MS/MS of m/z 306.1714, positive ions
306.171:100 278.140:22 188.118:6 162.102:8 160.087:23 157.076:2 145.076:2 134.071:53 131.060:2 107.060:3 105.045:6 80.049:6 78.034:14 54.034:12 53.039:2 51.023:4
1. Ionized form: [M+H]+
2. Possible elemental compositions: C18H19N5 (+0.3 ppm), C15H28FNS2 (-2.0 ppm), C10H23N7O2S (+2.4 ppm), C15H20FN5O (-3.5 ppm), C7H22ClF2N9 (-4.4 ppm); 8 CHNOPSFCl formulas within 5 ppm
3. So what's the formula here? C18H19N5
4. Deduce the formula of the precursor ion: C18H20N5+
5. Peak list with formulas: 278.140 C16H16N5+; 162.102 C9H12N3+; 160.087 C9H10N3+; 134.071 C7H8N3+; 54.034 C3H4N+
6. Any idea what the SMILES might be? c1ccc2c(c1)ncn2C1CN(c2cc(C3CCC3)ncn2)C1
7. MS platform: Orbitrap ID-X, MSn scans merged into one pseudo-MS2
8. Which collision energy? NCE 20/40/45/60 merged
